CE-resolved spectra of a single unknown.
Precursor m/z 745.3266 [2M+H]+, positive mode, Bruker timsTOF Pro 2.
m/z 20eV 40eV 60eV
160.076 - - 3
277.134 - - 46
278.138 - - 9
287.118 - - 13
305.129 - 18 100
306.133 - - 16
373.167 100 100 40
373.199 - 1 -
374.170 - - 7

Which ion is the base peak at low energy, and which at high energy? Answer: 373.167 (C22H21N4O2+) and 305.129 (C19H17N2O2+), respectively.
FORMULA: C22H20N4O2
SMILES: O=C(c1ccc(Cn2ccnc2)cc1)N1CCC2(C1)C(=O)Nc1ccccc12
NAME: 1'-{4-[(1H-imidazol-1-yl)methyl]benzoyl}-1,2-dihydrospiro[indole-3,3'-pyrrolidin]-2-one
